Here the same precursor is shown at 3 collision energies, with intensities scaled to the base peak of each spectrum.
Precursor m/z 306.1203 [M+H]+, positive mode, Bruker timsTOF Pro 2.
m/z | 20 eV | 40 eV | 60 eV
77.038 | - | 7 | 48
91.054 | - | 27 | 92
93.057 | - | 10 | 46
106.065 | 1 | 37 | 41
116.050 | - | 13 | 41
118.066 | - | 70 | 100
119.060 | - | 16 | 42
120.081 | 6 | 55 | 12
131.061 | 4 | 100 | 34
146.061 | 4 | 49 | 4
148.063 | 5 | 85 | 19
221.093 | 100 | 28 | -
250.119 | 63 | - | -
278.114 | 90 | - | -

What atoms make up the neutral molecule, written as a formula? C13H15N5O4
What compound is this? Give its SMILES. COC(=O)COc1ccc(NC(=O)Cn2cnnn2)c(C)c1
